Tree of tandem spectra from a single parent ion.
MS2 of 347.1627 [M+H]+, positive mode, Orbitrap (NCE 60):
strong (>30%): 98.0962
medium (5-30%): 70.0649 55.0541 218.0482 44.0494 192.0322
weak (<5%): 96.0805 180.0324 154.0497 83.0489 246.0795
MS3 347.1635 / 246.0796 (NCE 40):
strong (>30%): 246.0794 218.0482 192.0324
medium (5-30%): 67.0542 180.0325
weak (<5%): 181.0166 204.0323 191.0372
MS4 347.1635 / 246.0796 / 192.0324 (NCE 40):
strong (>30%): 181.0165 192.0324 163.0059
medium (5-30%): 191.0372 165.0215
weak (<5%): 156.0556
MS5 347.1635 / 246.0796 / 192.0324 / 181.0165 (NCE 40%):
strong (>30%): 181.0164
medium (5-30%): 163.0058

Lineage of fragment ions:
C18H24ClN4O+, minus C5H11NO gives C13H13ClN3+, minus C4H6 gives C9H7ClN3+
formula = C18H23ClN4O
smiles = Clc1cnc2nc(NC3CCN(CC4CCOC4)CC3)ccc2c1
name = 6-chloro-N-{1-[(oxolan-3-yl)methyl]piperidin-4-yl}-1,8-naphthyridin-2-amine
